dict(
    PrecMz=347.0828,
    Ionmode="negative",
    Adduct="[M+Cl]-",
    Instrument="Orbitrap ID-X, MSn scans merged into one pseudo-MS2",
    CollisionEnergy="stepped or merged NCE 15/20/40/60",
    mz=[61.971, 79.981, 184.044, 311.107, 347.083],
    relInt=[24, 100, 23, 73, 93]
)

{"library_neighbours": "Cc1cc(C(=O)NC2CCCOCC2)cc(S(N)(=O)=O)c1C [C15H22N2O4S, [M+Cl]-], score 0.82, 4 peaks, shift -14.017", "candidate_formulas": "C14H23ClF2OS (+2.5 ppm), C14H20N2O4S (-3.1 ppm), C11H22Cl2N4O2 (+4.5 ppm), C14H17F5O2 (-4.7 ppm); 26 CHNOPSFCl formulas within 5 ppm", "formula": "C14H20N2O4S", "precursor_ion": "C14H20ClN2O4S-", "fragments": "311.107 C14H19N2O4S-; 184.044 C8H10NO2S-; 79.981 H2NO2S-; 61.971 NOS-", "groups": "amide; sulfonamide; benzene ring", "smiles": "Cc1cc(S(N)(=O)=O)cc(C(=O)NCC2CCCO2)c1C"}
